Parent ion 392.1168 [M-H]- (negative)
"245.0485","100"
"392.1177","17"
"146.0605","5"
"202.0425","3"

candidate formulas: C22H20ClN3O2 (-0.8 ppm), C11H20ClN9O5 (-8.9 ppm), C18H24N3O3PS (-9.0 ppm); 136 CHNOPSFCl formulas within 10 ppm
formula: C22H20ClN3O2
fragments: 245.0485 C13H10ClN2O-; 146.0605 C9H8NO-
smiles: n1c(C2CC2)cc(C(=O)NC2CCCc3[nH]c(=O)ccc32)c2cc(Cl)ccc12
instrument: Bruker timsTOF Pro 2
collision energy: stepped 20/40/60 eV
ccs: 201.1
